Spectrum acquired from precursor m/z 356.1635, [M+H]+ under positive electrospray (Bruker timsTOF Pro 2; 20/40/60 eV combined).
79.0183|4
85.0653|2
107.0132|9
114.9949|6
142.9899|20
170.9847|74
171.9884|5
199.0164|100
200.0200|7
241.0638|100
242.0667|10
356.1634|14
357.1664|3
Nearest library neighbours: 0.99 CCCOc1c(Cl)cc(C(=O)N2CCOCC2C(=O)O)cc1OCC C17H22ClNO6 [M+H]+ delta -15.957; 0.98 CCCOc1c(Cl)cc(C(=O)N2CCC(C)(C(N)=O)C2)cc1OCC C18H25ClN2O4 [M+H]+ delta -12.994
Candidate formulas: C14H27FNO6P (+0.6 ppm), C10H26N7O3PS (+1.9 ppm), C18H26ClNO4 (+3.3 ppm), C11H20F3N7O3 (-4.9 ppm); 57 CHNOPSFCl formulas within 10 ppm
Elemental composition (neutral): C18H26ClNO4
Assign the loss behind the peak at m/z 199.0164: C9H19NO
Structure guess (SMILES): CCCOc1c(Cl)cc(C(=O)N(C)C2CC(OC)C2)cc1OCC
